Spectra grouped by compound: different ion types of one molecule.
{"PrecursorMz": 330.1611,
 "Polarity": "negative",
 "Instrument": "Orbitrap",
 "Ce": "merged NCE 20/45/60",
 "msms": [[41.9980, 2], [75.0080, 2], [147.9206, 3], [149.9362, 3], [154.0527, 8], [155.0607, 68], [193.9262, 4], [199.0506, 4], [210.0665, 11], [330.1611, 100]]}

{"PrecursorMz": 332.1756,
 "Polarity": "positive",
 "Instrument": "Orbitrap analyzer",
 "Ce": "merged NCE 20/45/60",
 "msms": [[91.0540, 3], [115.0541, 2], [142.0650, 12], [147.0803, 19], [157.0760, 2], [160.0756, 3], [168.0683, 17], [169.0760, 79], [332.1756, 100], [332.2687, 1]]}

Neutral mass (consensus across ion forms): 331.1684 from 330.1611 as [M-H]-; 331.1683 from 332.1756 as [M+H]+
1. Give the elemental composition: C21H21N3O
2. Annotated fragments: from the [M-H]- precursor, 210.0665 C12H8N3O-; 155.0607 C10H7N2-; 154.0527 C10H6N2-
3. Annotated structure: c1ccc(CNC(=O)c2ccc(CCC)cc2)c(-c2ccncc2)n1
